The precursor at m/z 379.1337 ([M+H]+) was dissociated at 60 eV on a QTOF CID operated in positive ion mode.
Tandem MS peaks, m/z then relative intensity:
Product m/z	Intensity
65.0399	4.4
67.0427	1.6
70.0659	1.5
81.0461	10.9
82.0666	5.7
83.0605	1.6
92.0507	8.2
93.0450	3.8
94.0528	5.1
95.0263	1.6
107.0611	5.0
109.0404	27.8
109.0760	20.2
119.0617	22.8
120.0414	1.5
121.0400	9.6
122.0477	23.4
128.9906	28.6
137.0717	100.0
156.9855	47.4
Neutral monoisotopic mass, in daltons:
378.1259
Which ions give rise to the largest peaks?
156.9855 C7H3ClFO+; 128.9906 C6H3ClF+; 121.0400 C6H5N2O+; 109.0760 C6H9N2+; 82.0666 C5H8N+
Based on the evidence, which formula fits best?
C18H20ClFN4O2
Please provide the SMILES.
O=C(c1cn[nH]c1C(C)C)N1CCN(C(=O)c2ccc(Cl)cc2F)CC1
